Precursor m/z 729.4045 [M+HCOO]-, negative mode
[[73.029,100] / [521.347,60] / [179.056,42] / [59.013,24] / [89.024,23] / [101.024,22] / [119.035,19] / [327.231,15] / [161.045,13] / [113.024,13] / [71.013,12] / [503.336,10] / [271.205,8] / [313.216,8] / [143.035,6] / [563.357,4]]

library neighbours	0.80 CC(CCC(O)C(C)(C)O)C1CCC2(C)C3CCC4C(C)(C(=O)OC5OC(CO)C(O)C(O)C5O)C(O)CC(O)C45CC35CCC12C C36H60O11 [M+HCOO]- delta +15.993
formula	C36H60O12
precursor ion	C37H61O14-
smiles	CC(CC(O)C(O)C(C)(C)O)C1CCC2(C)C3CCC4C(C)(C(=O)OC5OC(CO)C(O)C(O)C5O)C(O)CC(O)C45CC35CCC12C
instrument	Orbitrap ID-X
collision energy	stepped or merged NCE 20/30/60
